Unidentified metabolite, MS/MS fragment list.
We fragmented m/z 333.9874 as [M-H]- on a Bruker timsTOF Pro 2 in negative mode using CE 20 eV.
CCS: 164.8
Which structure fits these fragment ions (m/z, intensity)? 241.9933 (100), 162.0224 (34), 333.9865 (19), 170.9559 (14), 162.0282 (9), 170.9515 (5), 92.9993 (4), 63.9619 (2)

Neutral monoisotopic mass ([M-H]-): 333.9874 + 1.0073 = 334.9947 Da
The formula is C10H14BrN3O3S (+2.2 ppm, RDBE 5).
Explained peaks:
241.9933 C8H9BrN3O-, loss of C2H4O2S
170.9559 C5H4BrN2-, loss of C5H9NO3S
162.0224 C5H8NO3S-, loss of C5H5BrN2
Rough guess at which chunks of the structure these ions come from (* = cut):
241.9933 *N(C)CC(=O)Nc1ccc(Br)cn1
170.9559 *Nc1ccc(Br)cn1
162.0224 *C(=O)CN(C)S(=O)(=O)CC
Match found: C10H14BrN3O3S / CCS(=O)(=O)N(C)CC(=O)Nc1ccc(Br)cn1
Other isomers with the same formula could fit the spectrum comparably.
